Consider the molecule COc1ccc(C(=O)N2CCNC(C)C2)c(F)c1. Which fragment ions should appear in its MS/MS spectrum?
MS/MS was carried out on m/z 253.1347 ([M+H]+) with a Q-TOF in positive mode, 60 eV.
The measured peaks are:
**+++ (above 30% of base peak)** 95.0300 [C6H4F+]; 110.0170 [C6H3FO+]; 153.0359 [C8H6FO2+]
**++ (5-30%)** 75.0235; 77.0395; 81.0143 [C5H2F+]; 82.0220 [C5H3F+]; 97.0457 [C6H6F+]
